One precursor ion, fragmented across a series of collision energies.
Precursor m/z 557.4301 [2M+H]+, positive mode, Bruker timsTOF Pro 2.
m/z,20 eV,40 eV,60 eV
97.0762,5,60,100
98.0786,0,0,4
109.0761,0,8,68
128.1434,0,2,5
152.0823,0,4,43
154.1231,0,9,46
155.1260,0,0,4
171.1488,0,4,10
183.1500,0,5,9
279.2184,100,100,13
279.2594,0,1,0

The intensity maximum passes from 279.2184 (C15H27N4O+) at low energy to 97.0762 (C5H9N2+) at high energy.
Formula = C15H26N4O
Smiles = C(=O)(NCc1c(C)n[nH]c1C)N1CCC(C)CC(C)C1
